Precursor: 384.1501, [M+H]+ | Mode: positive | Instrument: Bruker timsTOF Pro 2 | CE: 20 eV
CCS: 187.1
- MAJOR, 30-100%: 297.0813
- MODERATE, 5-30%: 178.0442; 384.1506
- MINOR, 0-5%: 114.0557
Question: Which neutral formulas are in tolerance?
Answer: C19H18F5N3 (+1.9 ppm), C11H23ClFN9OS (+2.5 ppm), C19H21N5O2S (+3.2 ppm), C22H23FNO2P (-5.8 ppm), C10H20F2N9O3P (+8.7 ppm); 102 CHNOPSFCl formulas within 10 ppm
Question: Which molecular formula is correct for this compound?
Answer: C19H21N5O2S
Question: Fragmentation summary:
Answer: 297.0813 C15H13N4OS+; 178.0442 C8H8N3S+
Question: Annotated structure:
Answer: C(=O)(c1ccc(NCc2nc(-c3cnn(C)c3)cs2)cc1)N1CCOCC1
